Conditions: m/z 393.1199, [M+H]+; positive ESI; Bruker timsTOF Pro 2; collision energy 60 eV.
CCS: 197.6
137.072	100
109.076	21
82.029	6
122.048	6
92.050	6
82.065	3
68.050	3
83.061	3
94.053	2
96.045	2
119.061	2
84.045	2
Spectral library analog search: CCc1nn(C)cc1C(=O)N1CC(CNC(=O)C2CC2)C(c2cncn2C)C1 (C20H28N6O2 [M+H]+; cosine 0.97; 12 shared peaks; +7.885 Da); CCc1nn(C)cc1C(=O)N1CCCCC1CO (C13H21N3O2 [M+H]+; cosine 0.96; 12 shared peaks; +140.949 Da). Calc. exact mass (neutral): 392.1119. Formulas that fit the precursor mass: C9H20F3N8O2PS (+1.7 ppm), C18H18F2N4O2S (+2.0 ppm), C13H27ClFN2O4PS (+6.3 ppm), C15H20Cl2F2N6 (+8.1 ppm); 165 CHNOPSFCl formulas within 10 ppm. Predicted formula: C18H18F2N4O2S. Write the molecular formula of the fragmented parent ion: C18H19F2N4O2S+. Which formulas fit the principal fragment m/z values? 122.048 C6H6N2O+, 109.076 C6H9N2+, 92.050 C6H6N+. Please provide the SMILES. CCc1nn(C)cc1C(=O)Nc1nc(-c2ccc(OC(F)F)cc2)c(C)s1.
